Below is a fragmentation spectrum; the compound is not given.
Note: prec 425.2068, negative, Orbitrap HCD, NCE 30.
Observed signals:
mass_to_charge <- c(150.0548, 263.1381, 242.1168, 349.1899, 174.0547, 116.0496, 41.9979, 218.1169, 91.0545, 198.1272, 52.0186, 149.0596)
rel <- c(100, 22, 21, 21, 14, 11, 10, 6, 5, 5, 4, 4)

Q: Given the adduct [M-H]-, what is the neutral mass? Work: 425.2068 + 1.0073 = 426.2141 Da.
Q: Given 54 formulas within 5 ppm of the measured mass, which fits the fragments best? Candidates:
C17H27FN8O4 +0.3 ppm, 100%
C18H31N6O4P -0.9 ppm, 100%
C19H31ClN6O3 -1.3 ppm, 100%
C24H30N2O5 -3.3 ppm, 100%
Rather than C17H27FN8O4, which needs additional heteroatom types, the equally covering C24H30N2O5 is selected (-3.3 ppm, RDBE 11).
The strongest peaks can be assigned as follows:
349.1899 C22H25N2O2-, loss of C2H4O3
263.1381 C14H19N2O3-, loss of C10H10O2
242.1168 C15H16NO2-, loss of C9H13NO3
174.0547 C10H8NO2-, loss of C14H21NO3
150.0548 C8H8NO2-, loss of C16H21NO3
Correct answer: COC(=O)C(Cc1ccccc1)NC(=O)C(CC(C)C)NC(=O)c1ccc(OC)cc1 with formula C24H30N2O5
